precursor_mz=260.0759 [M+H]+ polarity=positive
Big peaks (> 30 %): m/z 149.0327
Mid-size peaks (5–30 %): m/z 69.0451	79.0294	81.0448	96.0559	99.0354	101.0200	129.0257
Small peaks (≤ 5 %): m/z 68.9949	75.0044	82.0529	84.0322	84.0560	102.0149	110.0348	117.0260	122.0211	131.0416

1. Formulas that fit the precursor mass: C9H8F3N5O (+2.0 ppm), C7H13N7S2 (+4.8 ppm), C8H13ClF3N3O (-5.0 ppm), C6H15ClFN5OS (+6.3 ppm), C8H18FNO3S2 (-10.0 ppm); 23 CHNOPSFCl formulas within 10 ppm
2. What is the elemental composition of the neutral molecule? C9H8F3N5O
3. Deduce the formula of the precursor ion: C9H9F3N5O+
4. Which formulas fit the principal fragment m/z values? 149.0327 C5H4F3N2+; 129.0257 C5H3F2N2+; 102.0149 C4H2F2N+; 99.0354 C4H4FN2+; 96.0559 C4H6N3+; 81.0448 C4H5N2+; 79.0294 C4H3N2+; 69.0451 C3H5N2+
5. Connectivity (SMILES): O=C(Cn1ccc(C(F)(F)F)n1)Nc1cn[nH]c1
6. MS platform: Bruker timsTOF Pro 2
7. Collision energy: 40 eV
8. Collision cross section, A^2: 160.2
